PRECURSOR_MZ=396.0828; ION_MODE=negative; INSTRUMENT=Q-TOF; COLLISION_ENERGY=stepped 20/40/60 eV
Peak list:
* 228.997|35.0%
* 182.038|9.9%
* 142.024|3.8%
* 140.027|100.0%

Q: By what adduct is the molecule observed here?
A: [M-H]-
Q: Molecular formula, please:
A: C22H20ClNO2S
Q: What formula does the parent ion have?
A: C22H19ClNO2S-
Q: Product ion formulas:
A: 228.997 C9H8ClNO2S-, 182.038 C9H9ClNO-, 140.027 C7H7ClN-
Q: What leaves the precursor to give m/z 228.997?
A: C13H11
Q: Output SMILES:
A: Cc1cc(Cl)ccc1NC(=O)CS(=O)C(c1ccccc1)c1ccccc1
